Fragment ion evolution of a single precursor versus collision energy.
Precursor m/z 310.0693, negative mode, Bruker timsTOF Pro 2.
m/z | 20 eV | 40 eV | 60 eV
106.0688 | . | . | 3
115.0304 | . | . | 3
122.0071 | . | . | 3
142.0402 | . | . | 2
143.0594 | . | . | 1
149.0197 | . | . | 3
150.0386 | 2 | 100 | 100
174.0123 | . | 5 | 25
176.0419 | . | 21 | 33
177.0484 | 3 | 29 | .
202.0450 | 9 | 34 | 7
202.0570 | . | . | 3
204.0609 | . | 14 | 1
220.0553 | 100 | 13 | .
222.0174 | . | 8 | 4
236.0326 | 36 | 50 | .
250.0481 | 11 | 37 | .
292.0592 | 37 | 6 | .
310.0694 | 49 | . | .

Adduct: [M-H]-
Fragments: 292.0592 C13H14N3OS2-; 250.0481 C11H12N3S2-; 236.0326 C10H10N3S2-; 204.0609 C10H10N3S-; 202.0450 C10H8N3S-; 176.0419 C9H8N2S-; 174.0123 C8H4N3S-
Formula: C13H17N3O2S2
Smiles: Nc1nc(SCC(O)CO)nc2sc3c(c12)CCCC3
